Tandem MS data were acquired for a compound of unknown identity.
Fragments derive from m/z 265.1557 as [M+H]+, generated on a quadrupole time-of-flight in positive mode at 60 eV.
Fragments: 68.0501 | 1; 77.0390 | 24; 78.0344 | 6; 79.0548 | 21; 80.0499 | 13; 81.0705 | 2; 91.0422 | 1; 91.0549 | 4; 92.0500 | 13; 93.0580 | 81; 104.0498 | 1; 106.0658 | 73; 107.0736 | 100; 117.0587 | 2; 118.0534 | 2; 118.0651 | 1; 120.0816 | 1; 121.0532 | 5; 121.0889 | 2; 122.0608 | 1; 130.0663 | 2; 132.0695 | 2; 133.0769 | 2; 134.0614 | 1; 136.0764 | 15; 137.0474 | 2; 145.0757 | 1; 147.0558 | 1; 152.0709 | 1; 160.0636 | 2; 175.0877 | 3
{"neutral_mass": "264.1474", "precursor_ion": "C14H21N2O3+", "fragments": "107.0736 C7H9N+, 106.0658 C7H8N+, 93.0580 C6H7N+, 79.0548 C6H7+, 77.0390 C6H5+", "formula": "C14H20N2O3", "rdbe": "6", "groups": "amide; alcohol; methoxy; pyridine; pyrrolidine", "smiles": "CCc1cncc(C(=O)N2CC(OC)CC2CO)c1"}
